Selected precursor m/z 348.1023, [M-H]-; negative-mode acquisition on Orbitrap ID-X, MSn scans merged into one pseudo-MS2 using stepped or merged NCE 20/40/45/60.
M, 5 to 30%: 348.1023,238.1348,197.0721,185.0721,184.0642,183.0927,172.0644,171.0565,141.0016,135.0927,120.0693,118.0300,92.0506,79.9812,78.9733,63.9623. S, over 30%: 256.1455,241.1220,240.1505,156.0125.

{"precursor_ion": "C16H18N3O4S-", "fragments": "171.0565 C10H7N2O-, 156.0125 C6H6NO2S-, 141.0016 C6H5O2S-, 135.0927 C8H11N2-, 120.0693 C7H8N2-, 92.0506 C6H6N-, 78.9733 HNO2S-, 63.9623 O2S-", "formula": "C16H19N3O4S", "rdbe": "9", "smiles": "Cc1[nH]c(C2CCN(S(=O)(=O)c3ccccc3)CC2)nc1C(=O)O"}
